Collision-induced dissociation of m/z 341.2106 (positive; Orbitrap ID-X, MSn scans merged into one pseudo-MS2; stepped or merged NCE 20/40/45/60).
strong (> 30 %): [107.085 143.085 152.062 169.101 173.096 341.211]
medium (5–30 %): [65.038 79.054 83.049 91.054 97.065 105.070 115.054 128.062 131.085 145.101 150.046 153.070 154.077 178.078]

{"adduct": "[M+H-H2O]+", "neutral_mass": "358.2144", "formula": "C22H30O4", "precursor_ion": "C22H29O3+", "fragments": "173.096 C12H13O+; 169.101 C13H13+; 152.062 C12H8+; 143.085 C11H11+; 107.085 C8H11+", "class": "Androstane steroids", "groups": "carboxylic acid, ketone, alcohol, steroid-type tetracycle", "smiles": "CC12CCC(=O)C=C1C=CC1C2CCC2(C)C1CCC2(O)CCC(=O)O", "name": "Canrenoic acid"}
